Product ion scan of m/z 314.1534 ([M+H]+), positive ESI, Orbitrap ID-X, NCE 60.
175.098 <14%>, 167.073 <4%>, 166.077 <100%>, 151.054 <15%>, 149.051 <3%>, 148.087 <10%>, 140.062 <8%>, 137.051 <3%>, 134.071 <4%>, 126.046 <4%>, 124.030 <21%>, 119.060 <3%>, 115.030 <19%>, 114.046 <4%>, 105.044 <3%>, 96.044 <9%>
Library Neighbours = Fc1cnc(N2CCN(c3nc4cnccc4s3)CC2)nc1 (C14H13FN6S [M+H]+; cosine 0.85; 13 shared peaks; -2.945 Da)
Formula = C15H16FN7
Smiles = c1(F)cnc(N2CCN(c3cc(C)nc4ccnn34)CC2)nc1
